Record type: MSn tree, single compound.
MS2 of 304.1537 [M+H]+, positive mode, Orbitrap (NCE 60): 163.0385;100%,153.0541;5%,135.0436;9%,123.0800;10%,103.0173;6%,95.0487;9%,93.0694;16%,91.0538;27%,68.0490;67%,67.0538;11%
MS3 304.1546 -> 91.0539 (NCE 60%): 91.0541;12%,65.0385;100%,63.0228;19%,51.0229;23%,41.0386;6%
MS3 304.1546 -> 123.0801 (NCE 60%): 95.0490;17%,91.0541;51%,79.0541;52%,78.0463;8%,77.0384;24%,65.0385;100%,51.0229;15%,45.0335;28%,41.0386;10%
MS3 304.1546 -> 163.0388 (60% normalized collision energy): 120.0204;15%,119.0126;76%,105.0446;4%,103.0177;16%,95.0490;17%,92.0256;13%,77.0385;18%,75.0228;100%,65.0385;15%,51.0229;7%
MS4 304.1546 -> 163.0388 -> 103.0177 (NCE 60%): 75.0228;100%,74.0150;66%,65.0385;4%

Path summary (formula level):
C17H22NO4+ -(C10H15NO4)-> C7H7+
C17H22NO4+ -(C9H11NO3)-> C8H11O+
C17H22NO4+ -(C8H15NO)-> C9H7O3+ -(C2H4O2)-> C7H3O+
formula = C17H21NO4
smiles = COC(=O)c1ccc(C(=O)N2C3CCC2CC(OC)C3)cc1
